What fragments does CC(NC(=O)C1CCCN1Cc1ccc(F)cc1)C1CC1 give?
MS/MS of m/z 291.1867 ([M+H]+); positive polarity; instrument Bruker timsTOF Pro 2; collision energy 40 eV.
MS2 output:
(109.0458, 1000) [C7H6F+]
(178.1037, 126) [C11H13FN+]
(83.0303, 28)
Collision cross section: 170.5
